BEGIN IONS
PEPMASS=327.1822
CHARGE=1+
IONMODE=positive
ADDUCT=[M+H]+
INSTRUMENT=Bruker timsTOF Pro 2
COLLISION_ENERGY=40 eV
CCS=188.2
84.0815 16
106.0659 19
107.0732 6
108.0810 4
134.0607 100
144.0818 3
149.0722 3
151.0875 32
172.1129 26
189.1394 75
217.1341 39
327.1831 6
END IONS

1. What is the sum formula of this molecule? C18H22N4O2
2. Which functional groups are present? amide; pyridine
3. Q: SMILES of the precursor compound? CCc1cnccc1C(=O)NC1(c2noc(C3CC3)n2)CCCC1
